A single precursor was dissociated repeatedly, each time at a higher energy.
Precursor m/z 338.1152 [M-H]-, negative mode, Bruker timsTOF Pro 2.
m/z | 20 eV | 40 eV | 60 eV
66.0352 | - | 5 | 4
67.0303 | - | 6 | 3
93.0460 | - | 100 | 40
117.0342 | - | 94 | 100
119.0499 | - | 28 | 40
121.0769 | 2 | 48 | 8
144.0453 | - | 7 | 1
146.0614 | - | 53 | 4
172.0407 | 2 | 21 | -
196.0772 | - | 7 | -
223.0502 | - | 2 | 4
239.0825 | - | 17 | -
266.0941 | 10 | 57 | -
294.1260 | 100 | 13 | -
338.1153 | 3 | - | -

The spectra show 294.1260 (C17H16N3O2-) as the strongest signal at low energy, with 117.0342 (C8H5O-) taking its place at high energy.
- For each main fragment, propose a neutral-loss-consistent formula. 294.1260 C17H16N3O2-; 266.0941 C15H12N3O2-; 172.0407 C10H6NO2-; 146.0614 C9H8NO-; 121.0769 C7H9N2-; 119.0499 C8H7O-; 117.0342 C8H5O-; 93.0460 C5H5N2-
- What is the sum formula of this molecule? C18H17N3O4
- Inferred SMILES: O=C(NCc1c(C(=O)O)oc2ccccc12)c1cnn(C2CCC2)c1
